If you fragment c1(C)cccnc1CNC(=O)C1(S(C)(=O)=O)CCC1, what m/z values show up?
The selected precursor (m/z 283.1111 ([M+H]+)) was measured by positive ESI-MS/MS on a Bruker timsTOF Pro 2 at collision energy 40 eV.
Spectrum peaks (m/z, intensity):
* 77.0395 (3)
* 79.0552 (3)
* 94.0660 (4)
* 106.0661 (39)
* 121.0767 (100)
* 144.0820 (6)
* 146.0956 (3)
* 147.0933 (2)
* 149.0714 (3)
* 161.1082 (3)
* 172.0767 (11)
* 175.0878 (4)
* 185.1081 (10)
* 189.1030 (5)
* 203.1189 (2)
Ion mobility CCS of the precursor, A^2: 158.8
